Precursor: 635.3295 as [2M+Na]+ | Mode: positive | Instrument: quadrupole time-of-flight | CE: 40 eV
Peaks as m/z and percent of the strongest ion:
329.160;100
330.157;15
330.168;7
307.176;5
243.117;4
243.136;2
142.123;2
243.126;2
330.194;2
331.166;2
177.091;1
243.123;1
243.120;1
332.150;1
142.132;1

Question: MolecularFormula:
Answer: C15H22N4O3
Question: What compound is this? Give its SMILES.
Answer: CC1CC(N2CCOC(CN(C)c3cccnn3)C2)C(=O)O1
